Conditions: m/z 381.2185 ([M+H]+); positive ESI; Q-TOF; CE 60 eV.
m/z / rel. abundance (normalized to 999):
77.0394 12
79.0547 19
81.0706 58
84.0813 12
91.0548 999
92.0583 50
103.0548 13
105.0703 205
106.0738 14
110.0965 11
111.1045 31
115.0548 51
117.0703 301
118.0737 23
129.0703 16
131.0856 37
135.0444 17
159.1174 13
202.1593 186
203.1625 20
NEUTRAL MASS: 380.2100
FRAGMENTS: 202.1593 C14H20N+, 117.0703 C9H9+, 105.0703 C8H9+, 91.0548 C7H7+, 81.0706 C6H9+
DIAGNOSTIC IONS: 91.0548 = benzyl/tropylium
FORMULA: C23H28N2O3
RDBE: 11
GROUPS: carboxylic acid, amide, tertiary amine, benzene ring, piperidine
SMILES: CC(C(=O)NCc1ccc(C(=O)O)cc1)N1CCCC(C)(c2ccccc2)C1
NAME: 4-{[2-(3-methyl-3-phenylpiperidin-1-yl)propanamido]methyl}benzoic acid
